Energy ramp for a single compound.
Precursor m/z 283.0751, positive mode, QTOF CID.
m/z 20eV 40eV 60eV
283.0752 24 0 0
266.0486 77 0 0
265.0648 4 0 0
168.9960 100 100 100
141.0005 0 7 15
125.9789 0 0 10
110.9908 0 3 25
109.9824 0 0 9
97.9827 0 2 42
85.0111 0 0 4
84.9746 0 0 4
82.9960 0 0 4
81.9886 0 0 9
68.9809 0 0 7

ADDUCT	[M+H]+
FORMULA	C12H14N2O4S
SMILES	s1c(C(=O)NC2CCC(=O)NC2)ccc1C(=O)OC
